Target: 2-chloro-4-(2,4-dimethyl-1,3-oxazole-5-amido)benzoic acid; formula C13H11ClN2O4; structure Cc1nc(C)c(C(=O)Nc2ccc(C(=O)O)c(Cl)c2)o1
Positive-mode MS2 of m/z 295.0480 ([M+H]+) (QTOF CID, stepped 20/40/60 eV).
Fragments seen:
major (>30%): 105.0704 / 295.0487 [C13H12ClN2O4+]
moderate (5-30%): 96.0449 [C5H6NO+] / 98.0606 [C5H8NO+] / 124.0392 [C6H6NO2+] / 277.0381 [C13H10ClN2O3+]
minor (<5%): 154.9896 [C7H4ClO2+]
